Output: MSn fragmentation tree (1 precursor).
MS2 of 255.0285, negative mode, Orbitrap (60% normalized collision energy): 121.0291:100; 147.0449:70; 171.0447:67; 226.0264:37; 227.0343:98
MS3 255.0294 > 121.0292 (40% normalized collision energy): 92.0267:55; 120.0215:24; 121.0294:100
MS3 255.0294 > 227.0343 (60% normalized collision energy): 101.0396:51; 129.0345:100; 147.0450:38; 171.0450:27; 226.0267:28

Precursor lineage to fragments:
C14H7O5- -(C7H2O3)-> C7H5O2-
C14H7O5- -(CO)-> C13H7O4-
{"adduct": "[M-H]-", "formula": "C14H8O5", "class": "Anthracenes / Anthraquinones", "np_class": "Polyketides; Polycyclic aromatic polyketides", "name": "Purpurin", "smiles": "O=C1c2ccccc2C(=O)c2c(O)c(O)cc(O)c21"}
